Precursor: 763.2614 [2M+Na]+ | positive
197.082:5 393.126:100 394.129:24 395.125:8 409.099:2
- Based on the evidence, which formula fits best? C20H22N2O3S
- Which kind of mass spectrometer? Bruker timsTOF Pro 2
- Energy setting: stepped 20/40/60 eV
- CCS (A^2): 268.9
